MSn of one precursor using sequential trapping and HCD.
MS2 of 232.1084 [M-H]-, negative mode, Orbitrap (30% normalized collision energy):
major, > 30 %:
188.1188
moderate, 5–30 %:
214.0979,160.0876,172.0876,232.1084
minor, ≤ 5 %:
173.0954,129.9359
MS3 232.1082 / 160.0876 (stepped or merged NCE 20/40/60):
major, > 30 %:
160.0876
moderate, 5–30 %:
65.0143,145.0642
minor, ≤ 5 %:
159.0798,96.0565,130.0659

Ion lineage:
C12H14N3O2-, minus C3H4O2 gives C9H10N3-
{"formula": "C12H15N3O2", "smiles": "Cc1cc2nc(C)c(CCC(=O)O)c(C)n2n1"}
